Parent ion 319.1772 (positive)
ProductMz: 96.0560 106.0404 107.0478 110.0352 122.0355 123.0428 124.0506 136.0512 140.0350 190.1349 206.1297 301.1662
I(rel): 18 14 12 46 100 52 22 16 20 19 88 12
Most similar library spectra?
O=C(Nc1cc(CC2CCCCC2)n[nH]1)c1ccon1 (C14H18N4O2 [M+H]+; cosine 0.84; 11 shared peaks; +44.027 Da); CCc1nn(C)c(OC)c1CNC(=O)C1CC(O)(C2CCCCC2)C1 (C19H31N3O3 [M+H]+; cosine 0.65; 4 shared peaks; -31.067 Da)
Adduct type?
[M+H]+
Candidate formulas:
C8H24ClFN8O2 (+1.4 ppm), C16H22N4O3 (+2.3 ppm), C14H27N2O4P (-2.9 ppm), C9H19FN10O2 (+7.2 ppm), C14H21F3N4O (+10.0 ppm); 24 CHNOPSFCl formulas within 10 ppm
Give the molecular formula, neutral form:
C16H22N4O3
Structural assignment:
c1(C(=O)Nc2cc(CC3CCCCC3)n[nH]2)cc(COC)on1
Instrument:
Bruker timsTOF Pro 2
Collision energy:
60 eV
CCS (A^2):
187.0
